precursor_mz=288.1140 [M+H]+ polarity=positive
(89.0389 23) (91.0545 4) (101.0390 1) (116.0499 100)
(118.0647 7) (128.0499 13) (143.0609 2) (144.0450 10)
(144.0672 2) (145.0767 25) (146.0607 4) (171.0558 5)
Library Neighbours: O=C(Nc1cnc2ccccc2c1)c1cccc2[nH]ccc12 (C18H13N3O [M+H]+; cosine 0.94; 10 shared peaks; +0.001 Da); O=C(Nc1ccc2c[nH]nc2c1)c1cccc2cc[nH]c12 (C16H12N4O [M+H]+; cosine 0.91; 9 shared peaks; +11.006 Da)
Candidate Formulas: C7H18FN5O4S (+1.3 ppm), C18H13N3O (+3.0 ppm), C8H14FN9S (-3.4 ppm), C9H19ClFN3O4 (+6.7 ppm); 32 CHNOPSFCl formulas within 10 ppm
Formula: C18H13N3O
Fragments: 145.0767 C9H9N2+, 144.0450 C9H6NO+, 128.0499 C9H6N+, 118.0647 C8H8N+, 116.0499 C8H6N+
Name: N-(quinolin-6-yl)-1H-indole-4-carboxamide
Smiles: c1cnc2ccc(NC(=O)c3cccc4[nH]ccc34)cc2c1
Instrument: Bruker timsTOF Pro 2
Collision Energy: 60 eV
Ccs: 173.3
